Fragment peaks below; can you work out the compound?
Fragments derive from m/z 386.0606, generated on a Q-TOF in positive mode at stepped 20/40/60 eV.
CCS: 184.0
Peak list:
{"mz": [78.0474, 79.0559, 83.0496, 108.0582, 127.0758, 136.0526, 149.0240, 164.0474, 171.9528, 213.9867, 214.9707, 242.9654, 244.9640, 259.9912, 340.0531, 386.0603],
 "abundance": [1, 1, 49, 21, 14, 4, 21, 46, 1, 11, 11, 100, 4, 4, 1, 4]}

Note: [M+H]+ assumed; M = 386.0606 - 1.0073 = 385.0533 Da.
Elemental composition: C16H20BrNO5, +2.2 ppm, RDBE 7.
Key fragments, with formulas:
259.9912 C9H11BrNO3+, loss of C7H10O2
242.9654 C9H8BrO3+, loss of C7H13NO2
214.9707 C8H8BrO2+, loss of C8H13NO3
213.9867 C8H9BrNO+, loss of C8H12O4
127.0758 C7H11O2+, loss of C9H10BrNO3
108.0582 C7H8O+, loss of C9H13BrNO4
83.0496 C5H7O+, loss of C11H14BrNO4
Fragment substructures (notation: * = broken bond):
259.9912 *NC(C(=O)O)c1ccc(OC)c(Br)c1
242.9654 *C(C(=O)O)c1ccc(OC)c(Br)c1
214.9707 *c1ccc(C(*)C(=O)O)cc1Br
213.9867 *NC(*)c1ccc(OC)c(Br)c1
Matched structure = 2-(3-bromo-4-methoxyphenyl)-2-[2-(oxan-4-yl)acetamido]acetic acid, C16H20BrNO5, COc1ccc(C(NC(=O)CC2CCOCC2)C(=O)O)cc1Br
